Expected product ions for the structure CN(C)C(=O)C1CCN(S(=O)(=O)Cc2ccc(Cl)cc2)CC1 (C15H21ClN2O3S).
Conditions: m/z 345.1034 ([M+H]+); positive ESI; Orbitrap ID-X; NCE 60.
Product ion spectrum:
strong (>30%): 112.0211 [C5H6NS+] 125.0148 [C7H6Cl+]
medium (5-30%): 82.0647 [C5H8N+]
